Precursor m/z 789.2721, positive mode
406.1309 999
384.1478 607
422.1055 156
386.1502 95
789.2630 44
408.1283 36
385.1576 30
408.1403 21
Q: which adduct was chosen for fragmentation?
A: [2M+Na]+
Q: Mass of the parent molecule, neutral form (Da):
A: 383.1403
Q: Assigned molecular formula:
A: C18H25NO6S
Q: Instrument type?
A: Bruker timsTOF Pro 2
Q: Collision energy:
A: 20 eV
Q: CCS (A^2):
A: 284.0
